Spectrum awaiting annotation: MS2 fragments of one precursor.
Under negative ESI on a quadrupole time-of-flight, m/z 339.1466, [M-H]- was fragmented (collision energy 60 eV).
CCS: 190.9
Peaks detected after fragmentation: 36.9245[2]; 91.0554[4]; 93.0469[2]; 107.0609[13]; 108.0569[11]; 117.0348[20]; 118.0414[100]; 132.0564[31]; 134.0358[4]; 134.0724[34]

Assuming [M-H]-, subtracting the adduct gives 339.1466 + 1.0073 = 340.1539 Da for the neutral.
Mass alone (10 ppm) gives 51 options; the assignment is C18H20N4O3, error +1.0 ppm, RDBE 11.
Interpreting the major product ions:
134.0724 C7H8N3-, loss of C11H11NO3
132.0564 C7H6N3-, loss of C11H13NO3
118.0414 C6H4N3-, loss of C12H15NO3
117.0348 C8H5O-, loss of C10H14N4O2
108.0569 C5H6N3-, loss of C13H13NO3
107.0609 C6H7N2-, loss of C12H12N2O3
91.0554 C7H7-, loss of C11H12N4O3
The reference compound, Cc1nccnc1N1CCN(C(=O)Cc2ccc(C(=O)O)cc2)CC1, has the formula C18H20N4O3.
